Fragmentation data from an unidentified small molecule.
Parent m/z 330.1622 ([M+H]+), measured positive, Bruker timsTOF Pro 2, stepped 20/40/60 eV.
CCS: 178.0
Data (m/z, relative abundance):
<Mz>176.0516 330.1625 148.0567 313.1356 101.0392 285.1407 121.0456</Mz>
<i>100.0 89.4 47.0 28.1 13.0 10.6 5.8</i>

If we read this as [M+H]+, the neutral should be 330.1622 - 1.0073 = 329.1549 Da.
Tolerance 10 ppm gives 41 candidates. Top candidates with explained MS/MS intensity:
C9H22F2N7O2P +2.6 ppm, 94%
C18H20FN3O2 +2.9 ppm, 100%
C13H21ClFN7 +5.5 ppm, 95%
C11H17F2N9O +7.6 ppm, 81%
m/z 285.1407 fits C18H20FN3O2 (as C17H18FN2O+) and rules out C13H21ClFN7.
Going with C18H20FN3O2 here - most fragments fit it, +2.9 ppm off, RDBE 10.
Observed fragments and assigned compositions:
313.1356 C18H18FN2O2+, loss of ammonia (H3N)
285.1407 C17H18FN2O+, loss of formamide (or NH3 + CO) (CH3NO)
176.0516 C10H7FNO+, loss of C8H14N2O
148.0567 C9H7FN+, loss of C9H14N2O2
121.0456 C8H6F+, loss of C10H15N3O2
Fragments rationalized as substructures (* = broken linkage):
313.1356 *C(=O)C12CCCC1CN(Cc1ccc(-c3ncco3)cc1F)C2
285.1407 *C12CCCC1CN(Cc1ccc(-c3ncco3)cc1F)C2
176.0516 *Cc1ccc(-c2ncco2)cc1F
Formula C18H20FN3O2 - structure NC(=O)C12CCCC1CN(Cc1ccc(-c3ncco3)cc1F)C2.
